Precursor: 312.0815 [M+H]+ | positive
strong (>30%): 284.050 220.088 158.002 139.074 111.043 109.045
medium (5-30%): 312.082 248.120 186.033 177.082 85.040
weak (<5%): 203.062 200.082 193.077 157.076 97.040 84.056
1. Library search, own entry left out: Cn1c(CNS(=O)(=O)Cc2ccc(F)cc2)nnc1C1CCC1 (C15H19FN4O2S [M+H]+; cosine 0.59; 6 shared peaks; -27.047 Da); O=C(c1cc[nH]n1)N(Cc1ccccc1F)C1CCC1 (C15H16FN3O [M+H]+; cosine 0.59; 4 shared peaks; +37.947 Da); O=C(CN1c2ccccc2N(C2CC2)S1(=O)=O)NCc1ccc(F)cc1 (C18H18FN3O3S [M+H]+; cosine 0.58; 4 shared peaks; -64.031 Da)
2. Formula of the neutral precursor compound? C13H14FN3O3S
3. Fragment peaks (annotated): 284.050 C11H11FN3O3S+, 186.033 C6H8N3O2S+, 158.002 C4H4N3O2S+, 139.074 C6H9N3O+, 111.043 C4H5N3O+, 109.045 C7H6F+
4. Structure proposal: CCOc1ncc(NS(=O)(=O)Cc2ccccc2F)cn1
5. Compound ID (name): N-(2-ethoxypyrimidin-5-yl)-1-(2-fluorophenyl)methanesulfonamide
6. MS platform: Orbitrap ID-X
7. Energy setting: NCE 30
